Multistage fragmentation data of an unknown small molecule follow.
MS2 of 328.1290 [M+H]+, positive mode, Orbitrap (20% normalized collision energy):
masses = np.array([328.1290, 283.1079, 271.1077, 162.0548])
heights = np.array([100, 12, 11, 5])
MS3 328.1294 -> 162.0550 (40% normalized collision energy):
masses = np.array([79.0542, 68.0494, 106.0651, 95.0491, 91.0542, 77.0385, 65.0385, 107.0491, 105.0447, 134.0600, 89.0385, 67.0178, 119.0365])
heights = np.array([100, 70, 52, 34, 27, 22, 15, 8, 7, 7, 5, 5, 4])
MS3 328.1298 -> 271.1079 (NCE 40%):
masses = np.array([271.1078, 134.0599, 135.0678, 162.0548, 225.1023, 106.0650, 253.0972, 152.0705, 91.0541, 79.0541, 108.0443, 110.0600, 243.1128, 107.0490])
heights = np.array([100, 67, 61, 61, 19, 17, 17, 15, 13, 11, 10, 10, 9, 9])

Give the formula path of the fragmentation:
C17H18N3O4+ -(C8H10N2O2)-> C9H8NO2+
C17H18N3O4+ -(C2H3NO)-> C15H15N2O3+
Identify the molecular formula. C17H17N3O4. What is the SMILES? NC(=O)COc1ccc(NC(=O)c2cc(C3CC3)[nH]c(=O)c2)cc1. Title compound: N-[4-(carbamoylmethoxy)phenyl]-6-cyclopropyl-2-oxo-1,2-dihydropyridine-4-carboxamide.
